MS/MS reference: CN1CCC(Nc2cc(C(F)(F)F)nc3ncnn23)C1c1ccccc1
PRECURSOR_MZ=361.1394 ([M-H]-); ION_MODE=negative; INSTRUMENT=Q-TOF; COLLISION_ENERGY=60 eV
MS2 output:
30-100%:
201.0403, 240.0520
5-30%:
66.0099, 132.0313, 160.0128, 187.0242, 202.0359, 213.0394, 226.0357, 228.0508
0-5%:
145.0522, 153.0266, 159.0183, 174.0152, 220.0434
Collision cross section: 184.1
